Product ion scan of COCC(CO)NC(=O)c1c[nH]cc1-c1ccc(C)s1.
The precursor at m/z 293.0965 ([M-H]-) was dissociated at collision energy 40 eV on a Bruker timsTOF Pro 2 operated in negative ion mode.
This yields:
s (over 30%): [162.038]
m (5 to 30%): [187.035 / 154.052]
w (up to 5%): [104.051 / 161.030 / 102.034]
